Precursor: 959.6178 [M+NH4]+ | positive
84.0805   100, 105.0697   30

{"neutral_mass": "941.5864", "formula": "C53H83NO13", "groups": "ester; amide; ketone; alcohol; methoxy; piperidine", "smiles": "C1(CC(OC)C(C)=CC=CC=CC(C)CC(C)C(=O)C(OC)C(O)C(C)=CC(C)C(=O)C=CC(C)CC2CCC(O)C(OC)C2)CCC(C)C(O)(C(=O)C(=O)N2CCCCC2C(=O)OCC)O1", "name": "Seco Rapamycin ethyl ester", "instrument": "Orbitrap ID-X", "collision_energy": "NCE 60%"}
